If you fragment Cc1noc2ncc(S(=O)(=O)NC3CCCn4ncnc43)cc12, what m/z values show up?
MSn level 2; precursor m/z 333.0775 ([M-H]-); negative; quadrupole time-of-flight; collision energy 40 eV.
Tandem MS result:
<peaks>
picco 68.0248: 6 "C2H2N3-"
picco 106.0290: 7
picco 118.0178: 100
picco 133.0408: 37 "C7H5N2O-"
picco 135.0679: 9 "C6H7N4-"
picco 181.9790: 33
picco 197.0010: 19 "C7H5N2O3S-"
picco 212.0128: 17 "C7H6N3O3S-"
</peaks>
Collision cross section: 172.2
